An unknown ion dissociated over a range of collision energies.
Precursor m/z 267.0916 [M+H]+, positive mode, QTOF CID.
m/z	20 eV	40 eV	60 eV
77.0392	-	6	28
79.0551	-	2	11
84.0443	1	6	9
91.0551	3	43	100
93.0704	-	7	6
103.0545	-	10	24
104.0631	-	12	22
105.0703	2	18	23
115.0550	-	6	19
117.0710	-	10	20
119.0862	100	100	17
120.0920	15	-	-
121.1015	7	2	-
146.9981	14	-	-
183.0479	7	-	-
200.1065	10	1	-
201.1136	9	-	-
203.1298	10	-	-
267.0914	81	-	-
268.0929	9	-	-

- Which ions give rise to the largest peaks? 146.9981 C2H3N4O2S+; 119.0862 C9H11+; 117.0710 C9H9+; 105.0703 C8H9+; 104.0631 C8H8+; 103.0545 C8H7+; 77.0392 C6H5+
- Which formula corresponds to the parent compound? C11H14N4O2S
- Identify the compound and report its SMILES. Cc1cc(C)c(S(=O)(=O)Nc2ncn[nH]2)c(C)c1
- Name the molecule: 2,4,6-trimethyl-N-(1H-1,2,4-triazol-3-yl)benzene-1-sulfonamide
